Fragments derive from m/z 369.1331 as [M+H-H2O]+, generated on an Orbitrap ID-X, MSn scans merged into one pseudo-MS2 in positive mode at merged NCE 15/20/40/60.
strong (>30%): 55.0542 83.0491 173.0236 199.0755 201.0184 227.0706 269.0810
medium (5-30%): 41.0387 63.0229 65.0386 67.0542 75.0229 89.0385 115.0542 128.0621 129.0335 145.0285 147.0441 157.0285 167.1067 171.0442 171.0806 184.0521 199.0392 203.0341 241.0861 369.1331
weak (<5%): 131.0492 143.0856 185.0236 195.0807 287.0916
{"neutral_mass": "386.1366", "formula": "C21H22O7", "class": "Furanocoumarins", "smiles": "CC=C(C)C(=O)OC(C)(C)C(O)COc1c2occc2cc2ccc(=O)oc12"}
